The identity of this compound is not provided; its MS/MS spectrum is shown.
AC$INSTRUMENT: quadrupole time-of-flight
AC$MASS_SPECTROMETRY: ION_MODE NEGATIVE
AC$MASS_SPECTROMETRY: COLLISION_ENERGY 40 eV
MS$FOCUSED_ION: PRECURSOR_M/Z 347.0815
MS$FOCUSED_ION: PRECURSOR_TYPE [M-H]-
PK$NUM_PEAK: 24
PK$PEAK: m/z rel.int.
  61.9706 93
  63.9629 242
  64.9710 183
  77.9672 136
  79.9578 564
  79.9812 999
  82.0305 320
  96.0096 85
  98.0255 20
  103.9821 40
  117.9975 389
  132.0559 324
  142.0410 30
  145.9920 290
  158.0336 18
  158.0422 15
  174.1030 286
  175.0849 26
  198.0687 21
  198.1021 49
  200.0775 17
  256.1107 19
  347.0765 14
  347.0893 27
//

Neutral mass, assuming [M-H]-: 347.0815 + 1.0073 = 348.0888 Da.
Within 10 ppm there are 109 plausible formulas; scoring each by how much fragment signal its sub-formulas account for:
C11H20F3N2O3PS +1.0 ppm, 100%
C15H16N4O4S -1.3 ppm, 100%
C8H22ClN6O3PS -3.6 ppm, 92%
Result: C15H16N4O4S (-1.3 ppm, RDBE 10). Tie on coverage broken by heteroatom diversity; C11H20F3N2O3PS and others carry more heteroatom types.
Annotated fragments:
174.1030 C10H12N3-, loss of C5H3NO4S
145.9920 C4H4NO3S-, loss of C11H11N3O
132.0559 C7H6N3-, loss of C8H9NO4S
117.9975 C3H4NO2S-, loss of C12H11N3O2
82.0305 C4H4NO-, loss of C11H11N3O3S
79.9812 H2NO2S-, loss of C15H13N3O2
79.9578 O3S-, loss of C15H15N4O
64.9710 HO2S-, loss of C15H14N4O2
63.9629 O2S-, loss of C15H15N4O2
Substructure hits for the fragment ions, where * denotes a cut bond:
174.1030 *Nc1nc2ccccc2n1CCC
145.9920 *c1ccc(S(N)(=O)=O)o1
132.0559 *Nc1nc2ccccc2n1*
79.9812 *S(N)(=O)=O
Identification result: N-(1-propyl-1H-1,3-benzodiazol-2-yl)-5-sulfamoylfuran-2-carboxamide (C15H16N4O4S) with SMILES CCCn1c(NC(=O)c2ccc(S(N)(=O)=O)o2)nc2ccccc21.
